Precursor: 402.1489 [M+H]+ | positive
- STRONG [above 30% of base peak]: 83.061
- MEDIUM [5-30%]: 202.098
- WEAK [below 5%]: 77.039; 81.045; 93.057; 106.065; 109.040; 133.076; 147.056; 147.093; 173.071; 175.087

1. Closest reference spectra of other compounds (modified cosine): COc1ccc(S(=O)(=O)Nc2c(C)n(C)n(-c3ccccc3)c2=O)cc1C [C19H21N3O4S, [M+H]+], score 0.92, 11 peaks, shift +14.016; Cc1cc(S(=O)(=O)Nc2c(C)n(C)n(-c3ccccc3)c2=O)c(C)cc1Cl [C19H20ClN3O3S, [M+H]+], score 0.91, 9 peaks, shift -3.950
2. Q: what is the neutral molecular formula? C20H23N3O4S
3. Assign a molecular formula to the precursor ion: C20H24N3O4S+
4. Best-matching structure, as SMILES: O(CC)c1ccc(S(=O)(=O)Nc2c(C)n(C)n(-c3ccccc3)c2=O)cc1C
5. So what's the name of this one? N-(1,5-dimethyl-3-oxo-2-phenyl-2,3-dihydro-1H-pyrazol-4-yl)-4-ethoxy-3-methylbenzene-1-sulfonamide
6. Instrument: Bruker timsTOF Pro 2
7. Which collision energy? 60 eV
8. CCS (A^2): 197.1
